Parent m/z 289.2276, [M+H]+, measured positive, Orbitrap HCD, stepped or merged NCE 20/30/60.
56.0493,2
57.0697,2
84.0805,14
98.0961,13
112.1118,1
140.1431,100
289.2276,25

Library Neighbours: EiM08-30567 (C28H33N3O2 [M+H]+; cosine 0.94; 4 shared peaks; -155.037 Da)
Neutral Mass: 288.2202
Candidate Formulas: C18H28N2O (+0.6 ppm), C15H29FN2O2 (-3.4 ppm)
Formula: C18H28N2O
Precursor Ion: C18H29N2O+
Fragments: 140.1431 C9H18N+; 98.0961 C6H12N+; 84.0805 C5H10N+
Diagnostic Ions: 84.0805 = tetrahydropyridinium (piperidine type)
Groups: amide; tertiary amine; benzene ring; piperidine
Smiles: CCCCN1CCCCC1C(=O)Nc1c(C)cccc1C
Name: Levobupivacaine
